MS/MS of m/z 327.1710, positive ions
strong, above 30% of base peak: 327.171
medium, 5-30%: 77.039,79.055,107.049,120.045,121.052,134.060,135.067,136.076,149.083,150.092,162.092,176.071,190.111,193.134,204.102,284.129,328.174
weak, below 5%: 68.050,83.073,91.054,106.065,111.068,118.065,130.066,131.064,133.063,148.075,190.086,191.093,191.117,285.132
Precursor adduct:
[M+H]+
Deduce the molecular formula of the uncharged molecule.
C19H22N2O3
Major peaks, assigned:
284.129 C17H18NO3+, 150.092 C9H12NO+, 149.083 C9H11NO+, 136.076 C8H10NO+, 134.060 C8H8NO+, 121.052 C7H7NO+, 120.045 C7H6NO+, 77.039 C6H5+
How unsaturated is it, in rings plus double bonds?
10
Functional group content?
amide, methoxy, aniline nitrogen, benzene ring, piperazine
Translate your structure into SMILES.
COc1ccccc1N1CCN(C(=O)COc2ccccc2)CC1
Instrument:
Bruker timsTOF Pro 2
Which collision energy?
20/40/60 eV combined
Collision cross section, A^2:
174.8
